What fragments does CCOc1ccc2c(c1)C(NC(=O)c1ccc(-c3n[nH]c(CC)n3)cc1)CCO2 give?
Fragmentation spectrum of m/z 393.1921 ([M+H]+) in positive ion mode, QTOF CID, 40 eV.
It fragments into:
# S (above 30% of base peak)
149.0603 174.1032 177.0918 217.1091
# M (5-30%)
121.0654 173.0953 200.0824 393.1929
# W (below 5%)
93.0705 103.0547 164.0713 172.0873
CCS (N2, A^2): 211.5
